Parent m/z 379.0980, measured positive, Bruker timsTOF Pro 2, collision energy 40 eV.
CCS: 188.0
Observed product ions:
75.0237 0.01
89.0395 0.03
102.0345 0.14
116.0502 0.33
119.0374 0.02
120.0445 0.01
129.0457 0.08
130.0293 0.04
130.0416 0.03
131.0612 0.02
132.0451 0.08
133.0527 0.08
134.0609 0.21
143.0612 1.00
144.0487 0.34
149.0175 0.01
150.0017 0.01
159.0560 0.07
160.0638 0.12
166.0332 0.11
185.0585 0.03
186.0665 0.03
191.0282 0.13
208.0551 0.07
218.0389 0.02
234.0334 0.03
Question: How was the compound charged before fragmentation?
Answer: [M+H]+
Question: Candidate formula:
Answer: C18H14N6O2S
Question: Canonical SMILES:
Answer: COc1ccc(-c2nsc(NC(=O)c3ccccc3-n3ccnn3)n2)cc1
